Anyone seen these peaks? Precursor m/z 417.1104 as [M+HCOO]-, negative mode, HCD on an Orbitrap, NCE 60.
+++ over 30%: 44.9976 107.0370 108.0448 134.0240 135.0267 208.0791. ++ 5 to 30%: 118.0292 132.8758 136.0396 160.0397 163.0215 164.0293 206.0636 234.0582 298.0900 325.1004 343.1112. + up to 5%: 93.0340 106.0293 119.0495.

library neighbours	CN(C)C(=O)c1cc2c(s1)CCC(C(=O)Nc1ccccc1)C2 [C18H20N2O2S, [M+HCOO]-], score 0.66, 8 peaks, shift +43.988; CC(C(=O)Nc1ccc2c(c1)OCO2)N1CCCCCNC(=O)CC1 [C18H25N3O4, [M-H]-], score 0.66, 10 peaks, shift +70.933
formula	C19H20N2O4S
smiles	CN(C)C(=O)c1cc2c(s1)CCC(C(=O)Nc1ccc3c(c1)OCO3)C2
name	N5-(2H-1,3-BENZODIOXOL-5-YL)-N2,N2-DIMETHYL-4,5,6,7-TETRAHYDRO-1-BENZOTHIOPHENE-2,5-DICARBOXAMIDE
